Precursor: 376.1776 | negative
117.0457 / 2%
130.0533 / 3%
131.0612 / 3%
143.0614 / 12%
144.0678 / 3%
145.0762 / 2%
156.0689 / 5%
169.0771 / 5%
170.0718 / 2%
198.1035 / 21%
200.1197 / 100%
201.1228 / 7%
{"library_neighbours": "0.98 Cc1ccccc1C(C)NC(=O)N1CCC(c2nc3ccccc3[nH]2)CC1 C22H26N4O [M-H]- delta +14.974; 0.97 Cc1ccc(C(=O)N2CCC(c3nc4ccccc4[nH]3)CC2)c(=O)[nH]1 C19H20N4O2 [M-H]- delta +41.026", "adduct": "[M-H]-", "formula": "C21H23N5O2", "precursor_ion": "C21H22N5O2-", "fragments": "200.1197 C12H14N3-, 198.1035 C12H12N3-, 169.0771 C11H9N2-, 156.0689 C10H8N2-, 143.0614 C9H7N2-", "groups": "amide, urea, benzene ring, piperidine, imidazole", "smiles": "NC(=O)c1ccc(CNC(=O)N2CCC(c3nc4ccccc4[nH]3)CC2)cc1", "name": "4-(1H-1,3-benzodiazol-2-yl)-N-[(4-carbamoylphenyl)methyl]piperidine-1-carboxamide", "instrument": "Bruker timsTOF Pro 2", "collision_energy": "60 eV", "ccs": "185.8"}
